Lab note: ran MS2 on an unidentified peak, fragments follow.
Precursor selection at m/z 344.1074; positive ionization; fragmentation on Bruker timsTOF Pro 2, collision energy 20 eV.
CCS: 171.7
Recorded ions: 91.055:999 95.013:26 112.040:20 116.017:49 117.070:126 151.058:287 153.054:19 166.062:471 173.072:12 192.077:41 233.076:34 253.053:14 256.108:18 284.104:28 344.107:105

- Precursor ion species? [M+H]+
- Determine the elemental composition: C17H17N3O3S
- Inferred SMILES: CC(SCc1ccccc1)C(=O)NCc1noc(-c2ccco2)n1
